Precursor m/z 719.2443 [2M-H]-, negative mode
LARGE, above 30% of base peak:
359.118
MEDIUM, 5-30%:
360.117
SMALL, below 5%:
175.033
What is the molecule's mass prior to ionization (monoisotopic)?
360.1256
State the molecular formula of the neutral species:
C17H20N4O3S
Which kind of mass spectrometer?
Bruker timsTOF Pro 2
Energy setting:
20 eV
Collision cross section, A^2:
271.6
